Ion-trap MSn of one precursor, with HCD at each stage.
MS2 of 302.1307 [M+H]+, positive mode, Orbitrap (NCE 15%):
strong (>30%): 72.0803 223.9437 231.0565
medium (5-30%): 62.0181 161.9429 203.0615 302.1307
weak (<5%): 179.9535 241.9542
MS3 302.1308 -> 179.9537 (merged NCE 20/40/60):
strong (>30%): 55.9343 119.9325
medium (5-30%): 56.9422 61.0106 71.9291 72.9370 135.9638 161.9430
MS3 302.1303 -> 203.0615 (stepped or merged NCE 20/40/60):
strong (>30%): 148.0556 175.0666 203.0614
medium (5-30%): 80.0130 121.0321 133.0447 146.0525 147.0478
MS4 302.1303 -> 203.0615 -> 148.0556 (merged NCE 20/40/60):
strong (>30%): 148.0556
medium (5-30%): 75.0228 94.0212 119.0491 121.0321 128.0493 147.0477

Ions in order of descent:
C16H17FN3O2+ -(C5H9NO)-> C11H8FN2O+ -(C2HNO)-> C9H7FN+
{"formula": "C16H16FN3O2", "smiles": "O=C(Cn1nc(-c2ccccc2F)ccc1=O)N1CCCC1"}
